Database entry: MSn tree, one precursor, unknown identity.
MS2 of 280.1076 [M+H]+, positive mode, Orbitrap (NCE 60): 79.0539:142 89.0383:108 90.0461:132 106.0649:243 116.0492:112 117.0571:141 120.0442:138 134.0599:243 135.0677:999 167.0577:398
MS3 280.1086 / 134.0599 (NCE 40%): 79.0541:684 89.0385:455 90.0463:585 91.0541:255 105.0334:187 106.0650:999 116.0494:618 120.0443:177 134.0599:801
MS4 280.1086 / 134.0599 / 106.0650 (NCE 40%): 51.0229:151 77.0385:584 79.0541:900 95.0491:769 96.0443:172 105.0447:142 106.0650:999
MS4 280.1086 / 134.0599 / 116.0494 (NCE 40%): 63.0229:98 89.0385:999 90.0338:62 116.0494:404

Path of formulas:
C16H14N3O2+, minus C8H6N2O gives C8H8NO+, minus CO gives C7H8N+
C16H14N3O2+, minus C8H6N2O gives C8H8NO+, minus H2O gives C8H6N+
FORMULA: C16H13N3O2
SMILES: O=c1cc(-c2nc(-c3ccccc3)no2)cc(C2CC2)[nH]1
